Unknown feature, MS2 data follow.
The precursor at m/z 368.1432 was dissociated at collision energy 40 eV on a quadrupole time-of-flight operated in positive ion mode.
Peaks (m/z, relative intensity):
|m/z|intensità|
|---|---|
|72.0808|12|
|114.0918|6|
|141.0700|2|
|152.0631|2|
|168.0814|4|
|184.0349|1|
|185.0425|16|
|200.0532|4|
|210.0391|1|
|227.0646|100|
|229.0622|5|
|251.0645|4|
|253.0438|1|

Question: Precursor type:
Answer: [M+H]+
Question: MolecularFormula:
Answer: C20H21N3O2S
Question: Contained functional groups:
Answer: amide, benzene ring, thiazole
Question: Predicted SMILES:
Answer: CC(=O)NC(C(=O)Nc1nc(-c2ccc3ccccc3c2)cs1)C(C)C
